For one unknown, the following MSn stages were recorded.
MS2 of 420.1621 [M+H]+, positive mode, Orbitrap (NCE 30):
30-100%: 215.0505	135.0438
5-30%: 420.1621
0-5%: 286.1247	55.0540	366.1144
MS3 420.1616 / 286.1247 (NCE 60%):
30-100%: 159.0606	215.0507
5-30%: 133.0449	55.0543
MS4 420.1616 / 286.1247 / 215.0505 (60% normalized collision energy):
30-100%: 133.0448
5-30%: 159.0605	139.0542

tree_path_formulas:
C25H23FNO4+, minus C8H6O2 gives C17H17FNO2+, minus C4H9N gives C13H8FO2+
formula: C25H22FNO4
smiles: O=C(O)c1ccc(CN(CC2CC2)C(=O)c2ccc(Oc3ccccc3F)cc2)cc1
